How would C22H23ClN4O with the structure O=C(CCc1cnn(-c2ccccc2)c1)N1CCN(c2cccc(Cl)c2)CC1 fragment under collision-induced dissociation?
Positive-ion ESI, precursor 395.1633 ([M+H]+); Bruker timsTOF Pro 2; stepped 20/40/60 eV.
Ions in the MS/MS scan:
Ion m/z, height
119.073, 8
128.050, 8
130.066, 9
154.042, 21
157.077, 100
197.085, 50
395.164, 71
CCS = 187.4
